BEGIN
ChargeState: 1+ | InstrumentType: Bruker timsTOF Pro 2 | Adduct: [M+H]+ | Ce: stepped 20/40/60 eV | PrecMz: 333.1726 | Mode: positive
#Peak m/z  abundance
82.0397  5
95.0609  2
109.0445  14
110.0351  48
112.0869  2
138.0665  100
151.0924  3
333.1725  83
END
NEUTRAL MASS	332.1649
PRECURSOR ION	C17H22FN4O2+
FRAGMENTS	138.0665 C6H8N3O+, 110.0351 C4H4N3O+, 109.0445 C7H6F+, 82.0397 C3H4N3+
DIAGNOSTIC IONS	109.0445 = fluorobenzyl
FORMULA	C17H21FN4O2
RDBE	9
GROUPS	amide, benzene ring, pyrazole, aryl fluoride
NAME	N-(1-ethyl-1H-pyrazol-4-yl)-N'-[2-(4-fluorophenyl)-2-methylpropyl]ethanediamide
SMILES	CCn1cc(NC(=O)C(=O)NCC(C)(C)c2ccc(F)cc2)cn1
